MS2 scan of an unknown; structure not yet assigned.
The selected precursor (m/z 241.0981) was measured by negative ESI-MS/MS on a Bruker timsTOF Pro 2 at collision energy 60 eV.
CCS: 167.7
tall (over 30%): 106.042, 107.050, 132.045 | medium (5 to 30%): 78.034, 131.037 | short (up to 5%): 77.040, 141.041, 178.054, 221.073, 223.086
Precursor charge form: [M-H]-
Deduce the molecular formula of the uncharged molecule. C14H14N2O2
Structure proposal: Cc1cccc(C(=O)NCc2cccnc2)c1O
